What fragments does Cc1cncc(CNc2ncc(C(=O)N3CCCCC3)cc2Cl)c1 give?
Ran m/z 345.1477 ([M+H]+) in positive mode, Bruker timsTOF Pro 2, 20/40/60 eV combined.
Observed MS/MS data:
strong (>30%): 260.059 106.066 345.149
medium (5-30%): 77.039 79.054
weak (<5%): 92.050 196.088 94.066 224.082
CCS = 195.0
